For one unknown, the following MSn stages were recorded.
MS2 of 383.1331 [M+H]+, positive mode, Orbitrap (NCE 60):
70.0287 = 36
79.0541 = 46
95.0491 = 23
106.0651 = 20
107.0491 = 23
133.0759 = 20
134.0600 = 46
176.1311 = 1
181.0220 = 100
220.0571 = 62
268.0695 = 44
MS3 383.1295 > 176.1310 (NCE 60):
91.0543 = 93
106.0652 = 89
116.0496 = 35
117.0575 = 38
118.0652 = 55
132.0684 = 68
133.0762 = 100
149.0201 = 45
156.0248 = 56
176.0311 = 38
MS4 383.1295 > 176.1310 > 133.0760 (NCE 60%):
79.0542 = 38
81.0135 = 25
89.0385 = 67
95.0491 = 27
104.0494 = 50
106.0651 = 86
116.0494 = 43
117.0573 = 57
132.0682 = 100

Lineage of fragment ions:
C17H18F3N4O3+ -(C6H2F3N2O3)-> C11H16N2+ -(C3H7)-> C8H9N2+
Neutral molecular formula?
C17H17F3N4O3
Structure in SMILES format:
Cc1c(NC(=O)c2cc(C(F)(F)F)[nH]n2)cccc1C(=O)N1CCOCC1
